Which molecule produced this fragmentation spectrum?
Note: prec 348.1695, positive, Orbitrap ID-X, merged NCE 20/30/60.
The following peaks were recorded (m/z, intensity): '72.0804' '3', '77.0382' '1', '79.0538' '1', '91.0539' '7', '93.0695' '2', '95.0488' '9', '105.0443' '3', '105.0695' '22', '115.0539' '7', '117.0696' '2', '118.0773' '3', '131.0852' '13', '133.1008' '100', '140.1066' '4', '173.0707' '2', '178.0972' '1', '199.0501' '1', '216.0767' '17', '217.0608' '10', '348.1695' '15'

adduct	[M+H]+
diagnostic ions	91.0539 = benzyl/tropylium
formula	C21H21N3O2
smiles	Cc1cc(C)cc(C(C)NC(=O)c2ccc(=O)n(-c3ccccc3)n2)c1
